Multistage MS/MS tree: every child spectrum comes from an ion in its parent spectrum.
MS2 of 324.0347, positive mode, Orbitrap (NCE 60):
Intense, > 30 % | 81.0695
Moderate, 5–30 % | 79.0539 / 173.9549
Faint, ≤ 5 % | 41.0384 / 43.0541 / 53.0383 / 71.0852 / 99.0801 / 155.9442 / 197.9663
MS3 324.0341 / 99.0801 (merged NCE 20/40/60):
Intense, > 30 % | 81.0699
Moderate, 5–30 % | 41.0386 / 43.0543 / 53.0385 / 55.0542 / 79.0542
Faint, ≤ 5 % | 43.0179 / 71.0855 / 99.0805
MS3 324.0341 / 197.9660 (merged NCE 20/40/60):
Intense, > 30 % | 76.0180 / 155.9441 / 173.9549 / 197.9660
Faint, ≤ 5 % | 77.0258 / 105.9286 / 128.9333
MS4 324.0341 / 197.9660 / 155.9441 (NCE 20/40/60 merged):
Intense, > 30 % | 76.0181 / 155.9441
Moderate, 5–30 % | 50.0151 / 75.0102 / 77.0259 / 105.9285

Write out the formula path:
C13H15BrN3O2+, minus C7H4BrN3O gives C6H11O+
C13H15BrN3O2+, minus C7H10O2 gives C6H5BrN3+, minus CH2N2 gives C5H3BrN+
Adduct: [M+H]+
Formula: C13H14BrN3O2
Smiles: Brc1ccc(-c2noc(C3CCC(C)(C)O3)n2)nc1
